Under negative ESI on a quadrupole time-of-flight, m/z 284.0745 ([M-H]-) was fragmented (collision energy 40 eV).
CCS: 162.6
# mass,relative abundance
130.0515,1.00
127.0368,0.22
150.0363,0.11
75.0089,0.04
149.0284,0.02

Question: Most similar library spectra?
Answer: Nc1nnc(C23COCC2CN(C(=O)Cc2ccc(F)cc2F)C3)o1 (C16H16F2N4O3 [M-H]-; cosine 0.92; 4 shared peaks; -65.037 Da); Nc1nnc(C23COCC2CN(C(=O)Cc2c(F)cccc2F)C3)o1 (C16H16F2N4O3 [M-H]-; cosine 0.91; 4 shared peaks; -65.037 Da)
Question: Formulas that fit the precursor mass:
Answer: C13H13F2NO4 (+1.8 ppm), C10H14F3NO5 (-2.2 ppm), C12H11N7S (+7.4 ppm), C7H16ClN5O5 (-7.8 ppm); 31 CHNOPSFCl formulas within 10 ppm
Question: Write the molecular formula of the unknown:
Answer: C13H13F2NO4
Question: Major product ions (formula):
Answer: 150.0363 C8H5FNO-, 130.0515 C5H8NO3-, 127.0368 C7H5F2-
Question: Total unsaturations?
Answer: 7
Question: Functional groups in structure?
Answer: carboxylic acid; amide; benzene ring; aryl fluoride
Question: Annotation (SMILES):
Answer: C1COC(C(=O)O)C1NC(=O)Cc1c(F)cccc1F
